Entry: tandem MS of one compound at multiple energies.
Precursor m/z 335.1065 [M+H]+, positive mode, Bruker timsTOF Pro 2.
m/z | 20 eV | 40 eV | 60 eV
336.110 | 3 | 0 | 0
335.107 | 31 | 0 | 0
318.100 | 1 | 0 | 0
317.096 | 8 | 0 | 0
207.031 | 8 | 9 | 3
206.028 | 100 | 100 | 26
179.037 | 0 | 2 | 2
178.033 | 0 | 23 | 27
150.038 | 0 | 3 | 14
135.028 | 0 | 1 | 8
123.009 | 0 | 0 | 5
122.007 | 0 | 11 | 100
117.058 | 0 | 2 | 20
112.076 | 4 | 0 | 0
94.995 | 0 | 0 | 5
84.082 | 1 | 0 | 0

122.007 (C6H4NS+) becomes the base peak at high energy, while 206.028 (C10H8NO2S+) holds that role at low energy.
1. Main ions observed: 206.028 C10H8NO2S+, 178.033 C9H8NOS+, 150.038 C8H8NS+, 122.007 C6H4NS+, 117.058 C8H7N+
2. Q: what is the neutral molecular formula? C16H18N2O4S
3. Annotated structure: CC1Sc2ccc(C(=O)N3CCCC(C(=O)O)C3)cc2NC1=O
4. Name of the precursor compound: 1-(2-methyl-3-oxo-3,4-dihydro-2H-1,4-benzothiazine-6-carbonyl)piperidine-3-carboxylic acid
